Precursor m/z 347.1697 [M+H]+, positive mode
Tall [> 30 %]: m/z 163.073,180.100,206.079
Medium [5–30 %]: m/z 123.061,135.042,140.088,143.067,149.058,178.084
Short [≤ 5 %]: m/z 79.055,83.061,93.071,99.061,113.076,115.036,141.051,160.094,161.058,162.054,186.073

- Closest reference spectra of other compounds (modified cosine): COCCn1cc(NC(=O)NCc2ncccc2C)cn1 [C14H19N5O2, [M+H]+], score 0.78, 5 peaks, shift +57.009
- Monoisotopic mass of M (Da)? 346.1617
- Neutral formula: C15H21F3N4O2
- Output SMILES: CCC(NC(=O)N1CC2CCCC2(C(F)(F)F)C1)c1noc(C)n1
- MS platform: Bruker timsTOF Pro 2
- Collision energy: 40 eV
- Collision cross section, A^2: 176.7
